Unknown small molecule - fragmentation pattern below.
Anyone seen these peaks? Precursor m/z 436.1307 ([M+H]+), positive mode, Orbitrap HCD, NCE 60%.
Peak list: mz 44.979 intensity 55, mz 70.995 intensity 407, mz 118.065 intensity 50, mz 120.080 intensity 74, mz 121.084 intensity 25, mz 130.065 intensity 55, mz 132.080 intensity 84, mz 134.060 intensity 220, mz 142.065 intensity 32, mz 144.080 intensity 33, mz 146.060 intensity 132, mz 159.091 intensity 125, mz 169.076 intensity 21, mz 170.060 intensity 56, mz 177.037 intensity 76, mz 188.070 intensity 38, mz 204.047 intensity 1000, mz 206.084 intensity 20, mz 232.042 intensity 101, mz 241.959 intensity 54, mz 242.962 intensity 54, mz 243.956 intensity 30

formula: C23H21N3O4S
smiles: COc1ccc(-c2nc(CC(=O)NC(Cc3c[nH]c4ccccc34)C(=O)O)cs2)cc1
